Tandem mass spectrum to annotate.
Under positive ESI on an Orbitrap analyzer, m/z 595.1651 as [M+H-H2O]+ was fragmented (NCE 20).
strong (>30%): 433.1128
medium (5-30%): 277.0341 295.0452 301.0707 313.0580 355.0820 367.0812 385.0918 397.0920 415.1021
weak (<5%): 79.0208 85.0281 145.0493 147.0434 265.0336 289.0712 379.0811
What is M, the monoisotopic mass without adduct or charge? 612.1690
Formula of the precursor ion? C27H31O15+
Main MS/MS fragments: 433.1128 C21H21O10+, 415.1021 C21H19O9+, 397.0920 C21H17O8+, 385.0918 C20H17O8+, 367.0812 C20H15O7+, 301.0707 C16H13O6+, 295.0452 C13H11O8+, 277.0341 C13H9O7+
Note: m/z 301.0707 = C16H13O6+
Elemental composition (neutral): C27H32O16
What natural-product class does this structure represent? Shikimates and Phenylpropanoids; Flavonoids; Chalcones
Which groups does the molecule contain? ketone; phenol; alcohol; benzene ring
Propose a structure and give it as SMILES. O=C1C(=C(O)C=Cc2ccc(O)cc2)C(O)=C(C2OC(CO)C(O)C(O)C2O)C(=O)C1(O)C1OC(CO)C(O)C(O)C1O
Which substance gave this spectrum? Hydroxysafflor Yellow A
